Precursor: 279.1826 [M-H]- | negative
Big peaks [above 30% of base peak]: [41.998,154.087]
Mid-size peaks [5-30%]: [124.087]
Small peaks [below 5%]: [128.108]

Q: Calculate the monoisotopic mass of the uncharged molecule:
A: 280.1899
Q: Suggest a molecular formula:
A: C14H24N4O2
Q: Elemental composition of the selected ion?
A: C14H23N4O2-
Q: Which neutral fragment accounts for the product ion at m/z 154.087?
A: C6H11N3
Q: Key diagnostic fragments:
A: 41.998 = cyanate
Q: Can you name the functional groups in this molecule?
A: alcohol; urea; pyrazole
Q: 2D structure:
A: n1(C)cc(NC(=O)NCC2(O)CCCCC2)c(CC)n1
Q: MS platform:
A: Orbitrap ID-X
Q: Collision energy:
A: NCE 30%
